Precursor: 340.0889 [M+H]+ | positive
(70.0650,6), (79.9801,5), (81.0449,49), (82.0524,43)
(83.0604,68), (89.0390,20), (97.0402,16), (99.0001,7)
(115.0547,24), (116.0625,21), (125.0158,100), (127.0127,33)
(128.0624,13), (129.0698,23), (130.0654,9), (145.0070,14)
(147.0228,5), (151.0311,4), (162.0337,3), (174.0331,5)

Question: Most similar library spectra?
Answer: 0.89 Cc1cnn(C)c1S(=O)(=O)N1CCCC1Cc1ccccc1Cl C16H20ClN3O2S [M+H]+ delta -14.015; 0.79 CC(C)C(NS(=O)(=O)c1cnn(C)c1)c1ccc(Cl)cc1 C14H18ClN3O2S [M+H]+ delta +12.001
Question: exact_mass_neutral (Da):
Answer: 339.0808
Question: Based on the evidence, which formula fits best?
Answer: C15H18ClN3O2S
Question: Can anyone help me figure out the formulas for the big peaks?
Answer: 129.0698 C10H9+, 125.0158 C7H6Cl+, 116.0625 C9H8+, 115.0547 C9H7+, 89.0390 C7H5+, 83.0604 C4H7N2+, 82.0524 C4H6N2+, 81.0449 C4H5N2+
Question: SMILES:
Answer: Cn1nccc1S(=O)(=O)N1CCCC1Cc1ccccc1Cl
Question: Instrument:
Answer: Bruker timsTOF Pro 2
Question: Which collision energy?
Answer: 60 eV
Question: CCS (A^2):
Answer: 168.1
